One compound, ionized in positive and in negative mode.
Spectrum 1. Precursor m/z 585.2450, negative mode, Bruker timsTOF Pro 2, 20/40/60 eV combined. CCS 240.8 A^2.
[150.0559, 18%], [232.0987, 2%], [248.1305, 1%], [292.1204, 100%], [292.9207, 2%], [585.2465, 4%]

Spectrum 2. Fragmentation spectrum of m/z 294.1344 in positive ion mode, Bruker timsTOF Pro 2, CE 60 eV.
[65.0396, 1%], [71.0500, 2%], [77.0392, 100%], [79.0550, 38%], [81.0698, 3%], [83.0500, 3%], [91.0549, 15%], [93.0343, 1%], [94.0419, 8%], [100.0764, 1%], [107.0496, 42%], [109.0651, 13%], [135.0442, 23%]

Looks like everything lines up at 293.1261 from 585.2450 as [2M-H]-, 293.1271 from 294.1344 as [M+H]+ neutral.
Question: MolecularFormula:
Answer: C15H19NO5
Question: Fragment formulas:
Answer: from the [M+H]+ precursor, 135.0442 C8H7O2+, 107.0496 C7H7O+, 91.0549 C7H7+, 79.0550 C6H7+, 77.0392 C6H5+
Question: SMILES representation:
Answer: O=C(O)CC1(NC(=O)c2ccc(C)c(O)c2)CCOCC1
